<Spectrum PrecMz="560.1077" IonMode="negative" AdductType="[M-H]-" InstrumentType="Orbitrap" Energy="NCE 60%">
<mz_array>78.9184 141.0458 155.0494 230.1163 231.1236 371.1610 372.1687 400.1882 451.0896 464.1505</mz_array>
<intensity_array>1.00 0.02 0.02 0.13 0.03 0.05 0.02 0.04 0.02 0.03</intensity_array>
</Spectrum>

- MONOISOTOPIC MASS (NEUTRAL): 561.1158
- Parent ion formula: C23H27BrN7O3S-
- Annotated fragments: 464.1505 C22H22N7O3S-; 78.9184 Br-
- Formula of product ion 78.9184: Br-
- Loss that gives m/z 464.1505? CH5Br
- Diagnostic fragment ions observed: 78.9184 = bromide
- What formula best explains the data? C23H28BrN7O3S
- Degree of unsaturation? 13
- Functional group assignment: methoxy, tertiary amine, aniline nitrogen, sulfonamide, benzene ring, piperazine, pyrimidine
- Identify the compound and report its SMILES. CNS(=O)(=O)c1ccccc1Nc1nc(Nc2ccc(N3CCN(C)CC3)cc2OC)ncc1Br
- Exam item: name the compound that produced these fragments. ALK inhibitor 1
